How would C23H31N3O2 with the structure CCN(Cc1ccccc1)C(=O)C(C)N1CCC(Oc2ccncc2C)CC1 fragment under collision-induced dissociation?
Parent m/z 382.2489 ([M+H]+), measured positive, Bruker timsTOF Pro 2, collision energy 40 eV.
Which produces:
Masse 219.149 Int. 100 = C13H19N2O+
Masse 188.143 Int. 2
Masse 162.092 Int. 6 = C10H12NO+
Masse 110.097 Int. 18 = C7H12N+
Masse 91.055 Int. 9 = C7H7+
